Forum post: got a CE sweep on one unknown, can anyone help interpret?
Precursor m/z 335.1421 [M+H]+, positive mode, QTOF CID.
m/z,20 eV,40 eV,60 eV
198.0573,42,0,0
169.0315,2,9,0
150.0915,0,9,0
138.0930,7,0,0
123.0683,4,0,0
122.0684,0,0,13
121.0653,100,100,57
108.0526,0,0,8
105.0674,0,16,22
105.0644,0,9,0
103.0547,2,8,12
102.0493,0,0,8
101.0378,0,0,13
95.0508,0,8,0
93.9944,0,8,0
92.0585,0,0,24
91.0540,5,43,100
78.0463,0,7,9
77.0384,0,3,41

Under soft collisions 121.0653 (C8H9O+) leads; under hard collisions 91.0540 (C7H7+) leads.
FRAGMENTS	198.0573 C9H12NO2S+, 121.0653 C8H9O+, 103.0547 C8H7+, 101.0378 C8H5+, 91.0540 C7H7+, 77.0384 C6H5+
FORMULA	C17H22N2O3S
SMILES	CNS(=O)(=O)c1cccc(C(C)NCc2cccc(OC)c2)c1
NAME	3-(1-{[(3-methoxyphenyl)methyl]amino}ethyl)-N-methylbenzene-1-sulfonamide
